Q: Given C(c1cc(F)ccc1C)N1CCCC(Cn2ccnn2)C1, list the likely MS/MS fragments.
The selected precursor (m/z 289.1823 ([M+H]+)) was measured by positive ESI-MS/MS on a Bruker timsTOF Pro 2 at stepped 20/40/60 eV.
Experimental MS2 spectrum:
short (up to 5%): 206.135 [C13H17FN+] | medium (5 to 30%): 77.040 [C6H5+], 98.097 [C6H12N+], 103.055 [C8H7+], 178.104 [C11H13FN+], 220.150 [C14H19FN+] | tall (over 30%): 123.061 [C8H8F+], 289.183 [C16H22FN4+]
